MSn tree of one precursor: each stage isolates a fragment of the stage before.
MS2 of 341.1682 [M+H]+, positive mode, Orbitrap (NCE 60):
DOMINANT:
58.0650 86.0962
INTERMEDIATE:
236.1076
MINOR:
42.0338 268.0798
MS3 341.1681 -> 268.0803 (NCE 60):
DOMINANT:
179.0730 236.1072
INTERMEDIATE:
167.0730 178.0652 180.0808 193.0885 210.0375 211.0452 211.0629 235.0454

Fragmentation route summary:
C20H25N2OS+ -(C4H11N)-> C16H14NOS+
formula: C20H24N2OS
class: Benzothiazines / Phenothiazines
name: Propionylpromazine
smiles: c1cccc2c1Sc1ccc(C(=O)CC)cc1N2CCCN(C)C
